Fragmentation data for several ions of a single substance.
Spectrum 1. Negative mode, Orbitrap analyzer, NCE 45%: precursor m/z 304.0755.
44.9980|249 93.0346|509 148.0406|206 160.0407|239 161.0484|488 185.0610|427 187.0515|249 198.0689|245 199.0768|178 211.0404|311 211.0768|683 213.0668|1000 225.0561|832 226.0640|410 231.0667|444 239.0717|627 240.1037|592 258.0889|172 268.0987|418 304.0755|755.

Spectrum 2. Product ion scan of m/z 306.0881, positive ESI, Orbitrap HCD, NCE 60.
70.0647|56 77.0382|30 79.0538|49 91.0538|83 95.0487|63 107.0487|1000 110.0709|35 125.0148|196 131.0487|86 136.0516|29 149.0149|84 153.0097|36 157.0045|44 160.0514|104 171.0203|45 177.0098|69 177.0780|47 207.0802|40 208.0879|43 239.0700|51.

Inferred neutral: 305.0828 from 304.0755 as [M-H]-, 305.0808 from 306.0881 as [M+H]+
MolecularFormula: C16H16ClNO3
Which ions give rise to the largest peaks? from the [M-H]- precursor, 240.1037 C15H14NO2-, 239.0717 C15H11O3-, 225.0561 C14H9O3-, 211.0768 C14H11O2-, 93.0346 C6H5O-
Which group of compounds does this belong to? Organoheterocyclic compounds / Benzazepines
Putative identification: fenoldopam
Which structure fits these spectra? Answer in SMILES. Oc1ccc(C2CNCCc3c2cc(O)c(O)c3Cl)cc1
